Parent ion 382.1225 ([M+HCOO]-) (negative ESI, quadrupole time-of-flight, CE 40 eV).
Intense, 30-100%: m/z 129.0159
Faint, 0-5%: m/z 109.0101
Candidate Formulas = C16H17F2N3O3 (+1.5 ppm), C13H18F3N3O4 (-1.9 ppm), C19H16FN3O2 (+4.9 ppm), C11H20FN5O4S (+6.8 ppm), C22H15N3O (+8.3 ppm); 59 CHNOPSFCl formulas within 10 ppm
Formula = C16H17F2N3O3
Smiles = COc1cc(CNC(=O)NCCOc2ccc(F)c(F)c2)ccn1
